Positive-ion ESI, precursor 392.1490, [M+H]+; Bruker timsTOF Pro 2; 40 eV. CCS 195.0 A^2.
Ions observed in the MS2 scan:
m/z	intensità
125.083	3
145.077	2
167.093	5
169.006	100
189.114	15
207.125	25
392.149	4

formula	C18H22ClN5O3
smiles	CNc1cc(N2CC(O)CC2CNC(=O)c2ccc(OC)cc2Cl)ncn1
